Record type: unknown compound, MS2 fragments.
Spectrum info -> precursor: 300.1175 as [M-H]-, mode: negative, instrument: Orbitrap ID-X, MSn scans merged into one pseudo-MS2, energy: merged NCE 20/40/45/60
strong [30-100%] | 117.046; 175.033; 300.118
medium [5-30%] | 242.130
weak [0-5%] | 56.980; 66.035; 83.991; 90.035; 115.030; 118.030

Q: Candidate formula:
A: C16H19N3OS
Q: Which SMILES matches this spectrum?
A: c1cc(-c2nccs2)ccc1NC(=O)CCC1CCNC1
